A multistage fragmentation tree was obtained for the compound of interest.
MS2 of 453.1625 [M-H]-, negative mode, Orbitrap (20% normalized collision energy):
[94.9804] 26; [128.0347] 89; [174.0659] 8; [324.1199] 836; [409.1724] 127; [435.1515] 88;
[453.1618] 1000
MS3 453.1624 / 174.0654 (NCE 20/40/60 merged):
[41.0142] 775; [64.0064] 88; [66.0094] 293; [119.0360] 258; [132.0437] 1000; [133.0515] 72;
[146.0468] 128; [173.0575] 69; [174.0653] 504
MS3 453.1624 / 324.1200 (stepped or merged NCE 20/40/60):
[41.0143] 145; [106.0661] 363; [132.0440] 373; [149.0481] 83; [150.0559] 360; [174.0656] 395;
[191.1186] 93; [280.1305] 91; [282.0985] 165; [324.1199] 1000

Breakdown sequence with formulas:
C20H21N8O5-, minus C13H15N2O5 gives C7H6N6-
formula: C20H22N8O5
class: Amino acids, peptides, and analogues
smiles: N(C(=O)c1ccc(N(C)Cc2cnc3nc(N)nc(N)c3n2)cc1)C(CCC(=O)O)C(=O)O
name: methotrexate
